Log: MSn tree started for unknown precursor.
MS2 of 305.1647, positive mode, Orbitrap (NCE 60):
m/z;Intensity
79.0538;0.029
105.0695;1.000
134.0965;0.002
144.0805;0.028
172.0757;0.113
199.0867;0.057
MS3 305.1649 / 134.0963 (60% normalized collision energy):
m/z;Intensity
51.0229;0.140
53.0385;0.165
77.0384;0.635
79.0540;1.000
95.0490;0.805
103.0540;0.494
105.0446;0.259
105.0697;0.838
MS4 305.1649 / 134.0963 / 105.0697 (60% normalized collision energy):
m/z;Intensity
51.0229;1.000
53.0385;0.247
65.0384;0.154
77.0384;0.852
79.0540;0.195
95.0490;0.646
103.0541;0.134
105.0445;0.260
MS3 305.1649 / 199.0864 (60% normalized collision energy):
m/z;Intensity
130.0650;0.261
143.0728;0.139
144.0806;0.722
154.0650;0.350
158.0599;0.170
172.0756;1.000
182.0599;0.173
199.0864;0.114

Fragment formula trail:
C20H21N2O+, minus C11H9NO gives C9H12N+, minus CH3N gives C8H9+
C20H21N2O+, minus C8H10 gives C12H11N2O+
{"adduct": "[M+H]+", "formula": "C20H20N2O", "smiles": "Cc1ccc(CN2CCc3[nH]c4ccccc4c(=O)c3C2)cc1"}
